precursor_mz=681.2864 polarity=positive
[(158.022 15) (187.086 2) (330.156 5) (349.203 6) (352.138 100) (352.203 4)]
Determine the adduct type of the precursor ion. [2M+Na]+. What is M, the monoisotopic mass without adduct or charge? 329.1488. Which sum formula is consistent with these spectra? C16H19N5O3. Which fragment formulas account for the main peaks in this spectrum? 352.138 C16H19N5NaO3+, 158.022 C7H5NNaO2+. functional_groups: amide, methoxy, pyridine, piperazine, pyrimidine. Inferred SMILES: COc1ccnc(N2CCN(C(=O)c3ccc(C)[nH]c3=O)CC2)n1. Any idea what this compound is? 3-[4-(4-methoxypyrimidin-2-yl)piperazine-1-carbonyl]-6-methyl-1,2-dihydropyridin-2-one. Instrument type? Bruker timsTOF Pro 2. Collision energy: 20/40/60 eV combined. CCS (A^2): 259.8.
